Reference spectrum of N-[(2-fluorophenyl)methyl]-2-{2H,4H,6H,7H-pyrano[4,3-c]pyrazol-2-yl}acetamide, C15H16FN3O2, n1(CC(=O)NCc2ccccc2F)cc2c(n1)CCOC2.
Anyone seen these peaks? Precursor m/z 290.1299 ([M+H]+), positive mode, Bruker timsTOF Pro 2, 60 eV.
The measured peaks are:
strong (over 30%): 109.0452 [C7H6F+] | medium (5 to 30%): 83.0294, 107.0608 [C6H7N2+] | weak (up to 5%): 80.0499, 89.0391 [C7H5+], 137.0712 [C7H9N2O+], 93.0447 [C5H5N2+]
Ion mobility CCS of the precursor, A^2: 170.6
